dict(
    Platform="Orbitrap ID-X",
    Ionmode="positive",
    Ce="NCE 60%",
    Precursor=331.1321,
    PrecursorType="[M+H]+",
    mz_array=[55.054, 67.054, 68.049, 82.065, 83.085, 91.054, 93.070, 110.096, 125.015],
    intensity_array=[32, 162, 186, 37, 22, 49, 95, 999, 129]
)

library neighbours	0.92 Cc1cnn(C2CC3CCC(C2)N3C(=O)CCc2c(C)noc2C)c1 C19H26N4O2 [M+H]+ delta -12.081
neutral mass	330.1247
formula	C17H19ClN4O
diagnostic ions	125.015 = chlorobenzyl; 91.054 = benzyl/tropylium
groups	amide, benzene ring, piperidine, pyrrolidine, aryl chloride
smiles	O=C(Cc1ccc(Cl)cc1)N1C2CCC1CC(n1ccnn1)C2
name	2-(4-chlorophenyl)-1-[3-(1H-1,2,3-triazol-1-yl)-8-azabicyclo[3.2.1]octan-8-yl]ethan-1-one
